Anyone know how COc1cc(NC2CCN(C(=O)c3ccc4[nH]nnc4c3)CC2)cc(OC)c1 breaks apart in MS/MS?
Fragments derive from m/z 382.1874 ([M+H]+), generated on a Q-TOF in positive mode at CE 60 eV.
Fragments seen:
90.0347=48 [C6H4N+] 111.0687=4 118.0302=100 [C7H4NO+] 139.0638=3 146.0361=46 [C7H4N3O+] 154.0874=6 [C8H12NO2+]
